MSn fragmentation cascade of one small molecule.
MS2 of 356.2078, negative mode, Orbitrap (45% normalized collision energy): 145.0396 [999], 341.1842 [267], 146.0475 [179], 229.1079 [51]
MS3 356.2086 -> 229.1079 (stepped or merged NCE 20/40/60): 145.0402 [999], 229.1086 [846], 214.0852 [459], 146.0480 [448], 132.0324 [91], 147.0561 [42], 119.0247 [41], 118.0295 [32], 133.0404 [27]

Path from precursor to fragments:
C19H26N5O2- -(C7H13NO)-> C12H13N4O-
1. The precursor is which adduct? [M-H]-
2. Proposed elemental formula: C19H27N5O2
3. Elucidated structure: COc1ccc2nc(CN3CCN(CC(=O)N4CCCC4)CC3)[nH]c2c1
